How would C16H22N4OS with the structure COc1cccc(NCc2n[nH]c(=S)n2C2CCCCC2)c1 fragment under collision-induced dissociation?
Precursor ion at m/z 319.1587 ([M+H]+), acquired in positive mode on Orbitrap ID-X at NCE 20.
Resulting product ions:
(81.070,0.023) C6H9+
(83.085,0.035) C6H11+
(102.012,0.102) C2H4N3S+
(116.027,0.068) C3H6N3S+
(124.075,0.331) C7H10NO+
(136.075,0.362) C8H10NO+
(184.090,0.137) C8H14N3S+
(196.090,0.239) C9H14N3S+
(218.154,0.044)
(237.080,1.000) C10H13N4OS+
(319.158,0.281) C16H23N4OS+
